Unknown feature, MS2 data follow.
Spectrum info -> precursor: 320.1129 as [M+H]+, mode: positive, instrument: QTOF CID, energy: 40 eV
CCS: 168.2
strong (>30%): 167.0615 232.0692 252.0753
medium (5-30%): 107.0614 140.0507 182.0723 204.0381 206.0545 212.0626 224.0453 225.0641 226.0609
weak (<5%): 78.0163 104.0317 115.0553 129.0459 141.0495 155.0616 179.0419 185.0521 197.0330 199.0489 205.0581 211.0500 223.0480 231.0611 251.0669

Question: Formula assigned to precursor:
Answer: C15H13F3N5+
Question: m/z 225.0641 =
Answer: C11H8F3N2+
Question: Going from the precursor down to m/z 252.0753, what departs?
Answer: C3H4N2
Question: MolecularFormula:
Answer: C15H12F3N5
Question: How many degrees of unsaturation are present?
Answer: 11
Question: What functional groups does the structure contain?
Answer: aniline nitrogen, benzene ring, pyrazole, pyrimidine, trifluoromethyl
Question: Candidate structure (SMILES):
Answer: FC(F)(F)c1nc(N2CC(n3cccn3)C2)c2ccccc2n1
Question: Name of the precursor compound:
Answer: 4-[3-(1H-pyrazol-1-yl)azetidin-1-yl]-2-(trifluoromethyl)quinazoline
